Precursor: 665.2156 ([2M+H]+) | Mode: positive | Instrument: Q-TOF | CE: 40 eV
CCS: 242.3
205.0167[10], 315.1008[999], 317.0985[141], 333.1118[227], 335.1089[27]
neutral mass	332.1040
formula	C16H17ClN4O2
name	1-(2-chlorophenyl)-N-{[(2R)-6-oxopiperidin-2-yl]methyl}-1H-pyrazole-3-carboxamide
smiles	O=C1CCCC(CNC(=O)c2ccn(-c3ccccc3Cl)n2)N1
